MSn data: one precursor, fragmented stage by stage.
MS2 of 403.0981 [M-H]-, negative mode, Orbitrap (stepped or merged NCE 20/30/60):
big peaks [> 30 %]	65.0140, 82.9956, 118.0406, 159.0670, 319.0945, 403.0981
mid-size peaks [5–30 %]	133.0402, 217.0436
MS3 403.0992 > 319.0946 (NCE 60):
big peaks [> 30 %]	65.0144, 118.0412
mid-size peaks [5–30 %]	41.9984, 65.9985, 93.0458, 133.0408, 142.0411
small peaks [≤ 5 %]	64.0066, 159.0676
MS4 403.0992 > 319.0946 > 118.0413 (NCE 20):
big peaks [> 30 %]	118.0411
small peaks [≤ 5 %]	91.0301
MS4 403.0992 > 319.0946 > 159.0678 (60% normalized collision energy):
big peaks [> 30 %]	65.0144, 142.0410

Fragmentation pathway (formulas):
C20H15N6O2S- -(C4H4S)-> C16H11N6O2- -(C8H4N2O2)-> C8H7N4-
FORMULA: C20H16N6O2S
SMILES: Nc1c(C(=O)Nc2cccc(NC(=O)c3cccs3)c2)cnn1-c1ccccn1
